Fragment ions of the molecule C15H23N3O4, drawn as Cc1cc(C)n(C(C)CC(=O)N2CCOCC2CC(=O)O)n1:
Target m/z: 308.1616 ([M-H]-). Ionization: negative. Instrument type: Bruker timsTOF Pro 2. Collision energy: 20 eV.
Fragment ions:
- tall [> 30 %]: 144.066 [C6H10NO3-]	212.092 [C10H14NO4-]
- medium [5–30 %]: 95.062 [C5H7N2-]	264.172 [C14H22N3O2-]	308.163 [C15H22N3O4-]
Collision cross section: 177.2
